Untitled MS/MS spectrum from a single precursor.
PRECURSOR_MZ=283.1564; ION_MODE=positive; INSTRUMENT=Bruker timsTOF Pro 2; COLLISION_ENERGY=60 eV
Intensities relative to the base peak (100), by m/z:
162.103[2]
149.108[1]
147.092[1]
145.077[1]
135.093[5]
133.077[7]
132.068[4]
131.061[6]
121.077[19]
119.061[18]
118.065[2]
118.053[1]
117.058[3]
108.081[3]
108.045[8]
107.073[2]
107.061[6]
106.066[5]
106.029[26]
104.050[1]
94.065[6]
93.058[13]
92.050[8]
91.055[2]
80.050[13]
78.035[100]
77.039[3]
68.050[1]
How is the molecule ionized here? [M+H]+. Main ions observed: 121.077 C7H9N2+; 106.029 C6H4NO+; 78.035 C5H4N+. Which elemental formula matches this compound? C16H18N4O. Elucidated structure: C1CN(C(=O)c2cccnc2)CCN1c1cnccc1C.
